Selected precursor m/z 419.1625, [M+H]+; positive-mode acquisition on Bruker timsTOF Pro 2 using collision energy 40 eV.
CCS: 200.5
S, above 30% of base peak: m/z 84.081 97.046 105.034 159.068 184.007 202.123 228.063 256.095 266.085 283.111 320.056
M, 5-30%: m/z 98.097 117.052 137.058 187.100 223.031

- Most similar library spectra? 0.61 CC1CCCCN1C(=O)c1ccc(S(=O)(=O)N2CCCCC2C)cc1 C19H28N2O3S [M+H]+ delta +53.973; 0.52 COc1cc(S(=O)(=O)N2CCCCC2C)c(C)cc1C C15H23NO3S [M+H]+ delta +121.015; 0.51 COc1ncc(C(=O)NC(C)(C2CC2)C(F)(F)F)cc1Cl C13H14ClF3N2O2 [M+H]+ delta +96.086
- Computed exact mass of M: 418.1538
- Possible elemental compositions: C19H25F3N2O3S (+3.4 ppm), C16H29F2O8P (-3.8 ppm), C11H27FN8O4S2 (-6.8 ppm); 178 CHNOPSFCl formulas within 10 ppm
- Molecular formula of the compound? C19H25F3N2O3S
- Precursor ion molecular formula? C19H26F3N2O3S+
- Fragment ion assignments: 320.056 C13H13F3NO3S+; 283.111 C13H19N2O3S+; 266.085 C13H16NO3S+; 256.095 C13H13F3NO+; 228.063 C11H9F3NO+; 184.007 C7H6NO3S+; 117.052 C6H7F2+; 84.081 C5H10N+
- Which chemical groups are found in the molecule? amide, sulfonamide, benzene ring, piperidine, trifluoromethyl
- Top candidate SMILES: C1(C(C)(NC(=O)c2ccc(S(=O)(=O)N3CCCCC3C)cc2)C(F)(F)F)CC1
